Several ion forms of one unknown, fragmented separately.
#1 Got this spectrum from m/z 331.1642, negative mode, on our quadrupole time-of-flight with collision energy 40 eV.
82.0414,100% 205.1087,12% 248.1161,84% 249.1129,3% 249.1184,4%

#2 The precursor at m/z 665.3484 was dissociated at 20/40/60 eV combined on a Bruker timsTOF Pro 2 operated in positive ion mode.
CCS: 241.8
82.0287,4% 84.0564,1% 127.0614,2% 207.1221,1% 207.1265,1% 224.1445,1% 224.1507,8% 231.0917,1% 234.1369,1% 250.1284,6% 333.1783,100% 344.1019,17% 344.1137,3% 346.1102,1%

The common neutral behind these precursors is 332.1715 from 331.1642 as [M-H]-, 332.1706 from 665.3484 as [2M+H]+.
{"formula": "C14H20N8O2", "fragments": "from the [2M+H]+ precursor, 333.1783 C14H21N8O2+; 224.1507 C10H18N5O+; 82.0287 C4H4NO+", "smiles": "Cn1nncc1C(=O)NC1CCCCC1NC(=O)c1cnnn1C"}
